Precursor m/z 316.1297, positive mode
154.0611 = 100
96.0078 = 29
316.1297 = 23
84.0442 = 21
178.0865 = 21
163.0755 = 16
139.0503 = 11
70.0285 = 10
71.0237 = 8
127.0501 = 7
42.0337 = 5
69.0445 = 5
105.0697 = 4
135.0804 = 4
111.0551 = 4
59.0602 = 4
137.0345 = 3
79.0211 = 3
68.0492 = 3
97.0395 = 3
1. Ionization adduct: [M+H]+
2. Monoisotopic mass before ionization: 315.1219
3. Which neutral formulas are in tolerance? C16H17N3O4 (+1.6 ppm), C13H18FN3O5 (-2.0 ppm), C14H19F2N3OS (+2.3 ppm), C12H21F3NO3P (+4.2 ppm); 21 CHNOPSFCl formulas within 5 ppm
4. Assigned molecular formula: C16H17N3O4
5. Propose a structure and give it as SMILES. COc1ccc2c(c1)C(NC(=O)c1cnc(OC)nc1)CCO2
6. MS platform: Orbitrap ID-X
7. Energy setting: stepped or merged NCE 20/30/60
